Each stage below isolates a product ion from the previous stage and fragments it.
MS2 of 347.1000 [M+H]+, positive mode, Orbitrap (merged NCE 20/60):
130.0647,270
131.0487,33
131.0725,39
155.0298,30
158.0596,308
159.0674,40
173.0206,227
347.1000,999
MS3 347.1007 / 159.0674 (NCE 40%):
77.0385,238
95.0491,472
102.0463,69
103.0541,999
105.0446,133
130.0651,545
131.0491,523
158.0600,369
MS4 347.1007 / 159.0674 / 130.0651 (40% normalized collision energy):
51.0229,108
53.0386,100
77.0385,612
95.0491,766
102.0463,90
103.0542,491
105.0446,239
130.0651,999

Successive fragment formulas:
C18H14F3N2O2+, minus C8H5F3NO gives C10H9NO+, minus CHO gives C9H8N+
FORMULA	C18H13F3N2O2
SMILES	O=C(NCc1ccc(-c2ccco2)nc1)c1cccc(C(F)(F)F)c1
